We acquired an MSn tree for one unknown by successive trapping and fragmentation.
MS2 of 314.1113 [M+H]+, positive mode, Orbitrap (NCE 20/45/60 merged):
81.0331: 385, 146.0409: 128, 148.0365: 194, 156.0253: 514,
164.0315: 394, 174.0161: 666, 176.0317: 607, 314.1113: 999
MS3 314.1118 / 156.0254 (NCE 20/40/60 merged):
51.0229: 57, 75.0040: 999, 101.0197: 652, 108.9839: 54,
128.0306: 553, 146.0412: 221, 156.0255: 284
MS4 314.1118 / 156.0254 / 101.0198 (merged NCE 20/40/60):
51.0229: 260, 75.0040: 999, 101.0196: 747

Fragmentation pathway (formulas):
C14H15F3N3O2+, minus C7H11FN2O gives C7H4F2NO+, minus C2HNO gives C5H3F2+
- Suggest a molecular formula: C14H14F3N3O2
- Structure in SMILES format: O=C1CC2(CCN(C(=O)c3cncc(C(F)(F)F)c3)C2)CN1
